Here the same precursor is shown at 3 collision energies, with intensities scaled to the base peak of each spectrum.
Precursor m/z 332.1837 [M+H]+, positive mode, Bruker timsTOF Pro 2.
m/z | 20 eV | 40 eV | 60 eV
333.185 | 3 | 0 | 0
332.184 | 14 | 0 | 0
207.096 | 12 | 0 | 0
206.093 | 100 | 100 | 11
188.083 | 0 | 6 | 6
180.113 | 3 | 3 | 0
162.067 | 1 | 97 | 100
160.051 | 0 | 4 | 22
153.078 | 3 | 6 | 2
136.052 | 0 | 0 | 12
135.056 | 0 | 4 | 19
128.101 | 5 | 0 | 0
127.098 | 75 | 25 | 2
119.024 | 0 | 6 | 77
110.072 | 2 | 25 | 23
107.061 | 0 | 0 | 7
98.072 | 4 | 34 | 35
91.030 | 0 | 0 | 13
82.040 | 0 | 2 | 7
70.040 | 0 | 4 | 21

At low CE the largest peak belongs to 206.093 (C10H12N3O2+); by high CE, 162.067 (C8H8N3O+) is largest.
fragments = 206.093 C10H12N3O2+; 162.067 C8H8N3O+; 160.051 C8H6N3O+; 136.052 C6H6N3O+; 135.056 C7H7N2O+; 127.098 C5H11N4+; 119.024 C6H3N2O+; 110.072 C5H8N3+
formula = C15H21N7O2
smiles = CCn1cnnc1CNC(=O)Nc1ccc(N2CCOCC2)nc1
